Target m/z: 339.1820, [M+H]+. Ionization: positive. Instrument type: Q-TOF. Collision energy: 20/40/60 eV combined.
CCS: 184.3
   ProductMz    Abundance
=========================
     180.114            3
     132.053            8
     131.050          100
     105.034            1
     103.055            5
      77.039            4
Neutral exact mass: 338.1743. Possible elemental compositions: C19H22N4O2 (+1.3 ppm), C16H23FN4O3 (-2.1 ppm), C13H24F2N4O4 (-5.4 ppm); 39 CHNOPSFCl formulas within 10 ppm. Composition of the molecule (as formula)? C19H22N4O2. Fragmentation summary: 180.114 C9H14N3O+; 131.050 C9H7O+; 103.055 C8H7+; 77.039 C6H5+. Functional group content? lactam; secondary amine; benzene ring; furan; pyrazole. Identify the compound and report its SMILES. c12ccccc1oc(CNCC1CC(=O)N(C)C1c1cnn(C)c1)c2.
